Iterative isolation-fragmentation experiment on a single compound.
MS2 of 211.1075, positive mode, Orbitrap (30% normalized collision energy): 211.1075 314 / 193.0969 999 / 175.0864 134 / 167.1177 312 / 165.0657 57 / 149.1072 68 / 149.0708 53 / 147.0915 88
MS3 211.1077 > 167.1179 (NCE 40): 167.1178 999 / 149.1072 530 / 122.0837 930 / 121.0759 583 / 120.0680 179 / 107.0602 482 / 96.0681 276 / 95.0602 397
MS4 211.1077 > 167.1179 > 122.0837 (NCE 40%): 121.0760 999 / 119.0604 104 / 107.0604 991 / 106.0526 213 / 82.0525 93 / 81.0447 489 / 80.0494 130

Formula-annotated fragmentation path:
C10H15N2O3+ -(CO2)-> C9H15N2O+ -(C2H5O)-> C7H10N2+
{"adduct": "[M+H]+", "formula": "C10H14N2O3", "smiles": "Cn1ccnc1C1OCCCC1C(=O)O"}
